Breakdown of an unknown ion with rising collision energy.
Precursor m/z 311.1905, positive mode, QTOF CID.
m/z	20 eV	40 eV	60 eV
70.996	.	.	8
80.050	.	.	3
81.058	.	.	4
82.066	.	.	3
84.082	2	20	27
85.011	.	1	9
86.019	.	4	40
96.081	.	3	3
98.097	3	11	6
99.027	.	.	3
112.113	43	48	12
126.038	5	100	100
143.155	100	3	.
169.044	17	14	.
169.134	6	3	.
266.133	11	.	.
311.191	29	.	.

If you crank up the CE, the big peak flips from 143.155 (C8H19N2+) to 126.038 (C6H8NS+).
Adduct: [M+H]+
Fragments: 266.133 C13H20N3OS+, 169.044 C7H9N2OS+, 143.155 C8H19N2+, 126.038 C6H8NS+, 112.113 C7H14N+, 98.097 C6H12N+, 84.082 C5H10N+
Formula: C15H26N4OS
Smiles: O=C(NCc1nc(C)c(C)s1)N(C)CC1(N(C)C)CCC1
